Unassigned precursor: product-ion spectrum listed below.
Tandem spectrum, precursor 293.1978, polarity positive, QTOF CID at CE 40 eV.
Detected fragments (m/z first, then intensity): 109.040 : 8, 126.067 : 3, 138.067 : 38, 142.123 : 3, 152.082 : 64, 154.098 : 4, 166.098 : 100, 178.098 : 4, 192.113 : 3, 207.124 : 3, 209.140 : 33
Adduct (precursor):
[M+H]+
What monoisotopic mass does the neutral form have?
292.1899
Elemental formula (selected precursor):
C15H25N4O2+
Formula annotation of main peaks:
209.140 C10H17N4O+; 178.098 C9H12N3O+; 166.098 C8H12N3O+; 154.098 C7H12N3O+; 152.082 C7H10N3O+; 138.067 C6H8N3O+; 109.040 C5H5N2O+
Q: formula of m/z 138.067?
C6H8N3O+
Mass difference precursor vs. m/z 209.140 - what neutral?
C5H8O
Give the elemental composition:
C15H24N4O2
Double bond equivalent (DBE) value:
6
What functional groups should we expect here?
amide; methoxy; aniline nitrogen; pyrimidine
Which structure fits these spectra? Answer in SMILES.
CCC(C)C(=O)N1CCCN(c2nccc(OC)n2)CC1
Molecule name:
1-[4-(4-methoxypyrimidin-2-yl)-1,4-diazepan-1-yl]-2-methylbutan-1-one
